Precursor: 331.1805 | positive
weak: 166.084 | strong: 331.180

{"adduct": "[M+H]+", "candidate_formulas": "C22H22N2O (0.0 ppm), C12H20F2N8O (+1.2 ppm), C9H21F3N8O2 (-2.2 ppm); 18 CHNOPSFCl formulas within 5 ppm", "formula": "C22H22N2O", "instrument": "Orbitrap ID-X", "collision_energy": "NCE 20"}
